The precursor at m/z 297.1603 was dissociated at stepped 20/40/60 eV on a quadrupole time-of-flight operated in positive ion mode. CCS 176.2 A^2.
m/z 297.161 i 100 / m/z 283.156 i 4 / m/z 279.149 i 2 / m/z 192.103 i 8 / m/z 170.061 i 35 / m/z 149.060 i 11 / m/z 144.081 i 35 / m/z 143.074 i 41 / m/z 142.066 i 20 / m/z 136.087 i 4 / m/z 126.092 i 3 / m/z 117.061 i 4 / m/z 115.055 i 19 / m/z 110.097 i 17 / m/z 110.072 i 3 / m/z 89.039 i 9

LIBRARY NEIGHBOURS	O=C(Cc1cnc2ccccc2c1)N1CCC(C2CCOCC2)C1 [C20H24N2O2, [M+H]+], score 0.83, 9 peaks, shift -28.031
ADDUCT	[M+H]+
NEUTRAL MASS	296.1525
CANDIDATE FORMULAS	C18H20N2O2 (+1.8 ppm), C13H21ClN6 (+4.7 ppm), C10H25ClN6S (-6.7 ppm); 24 CHNOPSFCl formulas within 10 ppm
FORMULA	C18H20N2O2
FRAGMENTS	170.061 C11H8NO+; 149.060 C9H9O2+; 144.081 C10H10N+; 143.074 C10H9N+; 142.066 C10H8N+; 136.087 C9H12O+; 110.097 C7H12N+; 89.039 C7H5+
SMILES	O=C(Cc1cnc2ccccc2c1)N1CCC(O)(C2CC2)C1
